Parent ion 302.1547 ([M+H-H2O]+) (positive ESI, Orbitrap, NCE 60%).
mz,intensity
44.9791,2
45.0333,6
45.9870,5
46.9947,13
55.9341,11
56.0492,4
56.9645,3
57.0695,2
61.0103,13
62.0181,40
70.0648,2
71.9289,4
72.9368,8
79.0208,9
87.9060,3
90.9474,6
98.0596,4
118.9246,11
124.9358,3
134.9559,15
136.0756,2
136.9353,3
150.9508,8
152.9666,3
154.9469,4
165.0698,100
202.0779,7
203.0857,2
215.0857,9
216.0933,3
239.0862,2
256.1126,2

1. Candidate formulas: C9H24F2N5O3P (-1.5 ppm), C21H21NO2 (+2.4 ppm), C11H19F2N7O2 (+3.6 ppm), C13H25N3O4S (+4.4 ppm); 16 CHNOPSFCl formulas within 5 ppm
2. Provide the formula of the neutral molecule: C21H21NO2
3. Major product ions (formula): 215.0857 C17H11+; 202.0779 C16H10+; 165.0698 C13H9+; 98.0596 C5H8NO+; 56.0492 C3H6N+; 45.0333 C2H5O+
4. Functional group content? alcohol, tertiary amine, benzene ring, morpholine, alkyne
5. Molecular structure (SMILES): OC1(CC#CCN2CCOCC2)c2ccccc2-c2ccccc21
